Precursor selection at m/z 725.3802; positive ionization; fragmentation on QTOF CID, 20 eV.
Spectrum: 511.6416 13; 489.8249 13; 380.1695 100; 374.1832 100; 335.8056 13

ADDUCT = [2M+Na]+
NEUTRAL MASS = 351.1947
FORMULA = C21H25N3O2
FRAGMENTS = 374.1832 C21H25N3NaO2+
